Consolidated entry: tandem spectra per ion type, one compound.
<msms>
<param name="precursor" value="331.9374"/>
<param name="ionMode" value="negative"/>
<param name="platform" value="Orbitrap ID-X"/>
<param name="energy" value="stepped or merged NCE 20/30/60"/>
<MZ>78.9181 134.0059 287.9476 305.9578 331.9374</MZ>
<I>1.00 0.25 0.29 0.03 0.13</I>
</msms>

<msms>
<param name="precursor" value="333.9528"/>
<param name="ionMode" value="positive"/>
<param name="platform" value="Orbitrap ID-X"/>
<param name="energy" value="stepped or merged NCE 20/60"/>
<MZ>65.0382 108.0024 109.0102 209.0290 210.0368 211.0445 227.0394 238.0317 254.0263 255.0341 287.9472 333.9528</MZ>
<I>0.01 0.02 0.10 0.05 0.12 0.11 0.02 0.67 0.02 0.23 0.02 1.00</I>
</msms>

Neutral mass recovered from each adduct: 332.9447 from 331.9374 as [M-H]-, 332.9455 from 333.9528 as [M+H]+.
Question: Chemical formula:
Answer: C14H8BrNO2S
Question: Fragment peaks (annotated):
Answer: from the [M-H]- precursor, 287.9476 C13H7BrNS-; 134.0059 C7H4NS-; 78.9181 Br-
Question: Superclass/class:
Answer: Organoheterocyclic compounds / Benzothiazoles
Question: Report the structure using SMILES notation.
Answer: O=C(O)c1ccc2nc(-c3ccccc3Br)sc2c1
